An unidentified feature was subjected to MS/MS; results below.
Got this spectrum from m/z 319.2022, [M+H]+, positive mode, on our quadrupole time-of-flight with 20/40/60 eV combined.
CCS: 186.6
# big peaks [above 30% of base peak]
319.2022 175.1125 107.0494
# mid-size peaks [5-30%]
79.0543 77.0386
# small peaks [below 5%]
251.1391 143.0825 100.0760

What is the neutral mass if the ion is [M+H]+? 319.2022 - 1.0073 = 318.1949 Da.
There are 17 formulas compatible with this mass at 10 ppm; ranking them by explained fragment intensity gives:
C18H26N2O3 +1.8 ppm, 100%
C11H23FN8O2 +6.7 ppm, 100%
C16H23FN6 -6.0 ppm, 98%
C11H26N8OS -0.3 ppm, 72%
Tie-break: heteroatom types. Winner C18H26N2O3 (+1.8 ppm, RDBE 7); runner-up C11H23FN8O2 needs more element kinds.
Peak-by-peak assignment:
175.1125 C12H15O+, loss of C6H12N2O2
107.0494 C7H7O+, loss of C11H20N2O2
79.0543 C6H7+, loss of C12H20N2O3
77.0386 C6H5+, loss of C12H22N2O3; phenyl
The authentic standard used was (6R)-4-{[3-(cyclopentyloxy)phenyl]methyl}-6-methylmorpholine-2-carboxamide, C18H26N2O3, SMILES CC1CN(Cc2cccc(OC3CCCC3)c2)CC(C(N)=O)O1.
